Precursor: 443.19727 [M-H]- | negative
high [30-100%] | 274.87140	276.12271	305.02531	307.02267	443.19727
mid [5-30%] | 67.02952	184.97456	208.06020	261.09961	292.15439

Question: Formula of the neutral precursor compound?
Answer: C24H29FN2O5
Question: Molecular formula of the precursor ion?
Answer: C24H28FN2O5-
Question: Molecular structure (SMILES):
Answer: COc1cc(C(=O)N2CCCC(C)(C(=O)NCc3ccc(F)cc3)C2)cc(OC)c1OC
Question: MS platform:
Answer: Orbitrap ID-X
Question: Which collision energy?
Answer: NCE 20/45/60 merged
